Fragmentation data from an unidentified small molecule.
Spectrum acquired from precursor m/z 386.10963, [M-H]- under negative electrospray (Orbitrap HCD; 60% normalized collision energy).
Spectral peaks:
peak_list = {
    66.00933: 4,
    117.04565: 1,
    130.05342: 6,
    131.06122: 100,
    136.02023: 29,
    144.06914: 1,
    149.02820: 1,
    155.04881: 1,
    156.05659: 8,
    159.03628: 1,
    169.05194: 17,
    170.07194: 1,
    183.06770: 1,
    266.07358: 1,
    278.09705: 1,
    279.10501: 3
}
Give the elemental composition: C18H18FN5O2S. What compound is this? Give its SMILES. COc1cc(F)ccc1-c1ncnc(Nc2cccc(CS(C)(=N)=O)c2)n1. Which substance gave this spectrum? Atuveciclib.
